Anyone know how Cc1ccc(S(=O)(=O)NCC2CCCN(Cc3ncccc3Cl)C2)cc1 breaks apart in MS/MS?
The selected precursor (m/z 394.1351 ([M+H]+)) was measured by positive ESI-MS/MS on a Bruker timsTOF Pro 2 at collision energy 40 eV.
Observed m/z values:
84.082:51[C5H10N+] 91.055:30[C7H7+] 96.082:33[C6H10N+] 98.097:25[C6H12N+] 109.089:22[C7H11N+] 110.097:107[C7H12N+] 114.011:20[C5H5ClN+] 126.011:52 127.019:53 155.017:71[C7H7O2S+] 155.038:32[C7H8ClN2+] 169.053:184[C8H10ClN2+] 198.059:27[C9H12NO2S+] 209.085:40[C11H14ClN2+] 221.084:55[C12H14ClN2+] 223.100:111[C12H16ClN2+] 250.091:75[C13H16NO2S+] 281.132:999[C14H21N2O2S+] 392.120:22 394.136:584[C19H25ClN3O2S+]
CCS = 190.6
